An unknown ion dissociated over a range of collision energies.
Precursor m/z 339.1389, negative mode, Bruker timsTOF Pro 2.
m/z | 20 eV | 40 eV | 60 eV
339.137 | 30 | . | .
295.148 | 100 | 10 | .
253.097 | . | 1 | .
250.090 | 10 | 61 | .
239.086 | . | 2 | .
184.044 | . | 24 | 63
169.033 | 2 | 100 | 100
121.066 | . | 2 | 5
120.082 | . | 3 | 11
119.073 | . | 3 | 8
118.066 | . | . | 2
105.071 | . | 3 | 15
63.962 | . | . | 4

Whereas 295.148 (C15H23N2O2S-) is the most intense fragment under gentle conditions, 169.033 (C8H9O2S-) prevails under harsh ones.
Give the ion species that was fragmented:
[M-H]-
Which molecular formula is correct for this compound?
C16H24N2O4S
Give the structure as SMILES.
Cc1ccc(S(=O)(=O)N2CC(C(=O)O)CC(N(C)C)C2)cc1C
